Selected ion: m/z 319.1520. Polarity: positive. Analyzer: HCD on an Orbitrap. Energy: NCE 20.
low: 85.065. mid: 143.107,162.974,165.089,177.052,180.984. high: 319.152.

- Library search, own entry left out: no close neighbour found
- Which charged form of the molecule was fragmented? [M+Na]+
- Proposed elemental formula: C16H24O5
- Elemental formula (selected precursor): C16H24NaO5+
- Label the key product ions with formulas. 177.052 C8H10NaO3+; 165.089 C8H14NaO2+; 143.107 C8H15O2+; 85.065 C5H9O+
- How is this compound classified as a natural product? Terpenoids > Meroterpenoids
- Structure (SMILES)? COC1C(=O)CCC2(CO2)C1(O)C1(C)OC1CC=C(C)C
- Exam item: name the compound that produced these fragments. Ovalicin
- Which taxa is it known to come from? Pseudallescheria boydii
